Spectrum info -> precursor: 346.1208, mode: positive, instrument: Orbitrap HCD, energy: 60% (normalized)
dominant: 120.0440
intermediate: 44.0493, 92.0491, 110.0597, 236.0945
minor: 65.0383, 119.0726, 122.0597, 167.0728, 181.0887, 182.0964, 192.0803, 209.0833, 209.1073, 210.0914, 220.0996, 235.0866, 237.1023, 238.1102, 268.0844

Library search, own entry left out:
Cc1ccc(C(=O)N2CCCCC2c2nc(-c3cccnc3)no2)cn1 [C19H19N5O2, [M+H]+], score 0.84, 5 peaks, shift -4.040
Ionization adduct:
[M+H]+
Which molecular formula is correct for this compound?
C17H19N3O3S
Identify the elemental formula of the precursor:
C17H20N3O3S+
Major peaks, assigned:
237.1023 C15H13N2O+, 236.0945 C15H12N2O+, 122.0597 C7H8NO+, 120.0440 C7H6NO+, 92.0491 C6H6N+, 44.0493 C2H6N+
Compound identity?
N,N-dimethyl-1-(6-methylpyridine-3-carbonyl)-2,3-dihydro-1H-indole-6-sulfonamide
Structure, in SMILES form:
Cc1ccc(C(=O)N2CCc3ccc(S(=O)(=O)N(C)C)cc32)cn1
